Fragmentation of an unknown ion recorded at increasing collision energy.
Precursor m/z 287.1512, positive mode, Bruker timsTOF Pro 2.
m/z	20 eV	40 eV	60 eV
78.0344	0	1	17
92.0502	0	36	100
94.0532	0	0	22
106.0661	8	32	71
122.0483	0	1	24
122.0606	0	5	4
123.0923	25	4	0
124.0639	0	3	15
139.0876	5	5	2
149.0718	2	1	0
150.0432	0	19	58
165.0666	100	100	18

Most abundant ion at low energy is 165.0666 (C8H9N2O2+); at high energy it is 92.0502 (C6H6N+).
{"adduct": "[M+H]+", "formula": "C15H18N4O2", "smiles": "COc1ccc(C)nc1NC(=O)NC(C)c1ccccn1"}
